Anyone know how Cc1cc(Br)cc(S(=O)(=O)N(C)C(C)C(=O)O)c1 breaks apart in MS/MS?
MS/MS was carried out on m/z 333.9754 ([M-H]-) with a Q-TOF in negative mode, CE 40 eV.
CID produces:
1) peak_mz 78.9191, h 100, id Br-
2) peak_mz 232.9277, h 38, id C7H6BrO2S-
3) peak_mz 261.9545, h 26, id C8H9BrNO2S-
4) peak_mz 168.9665, h 8, id C7H6Br-
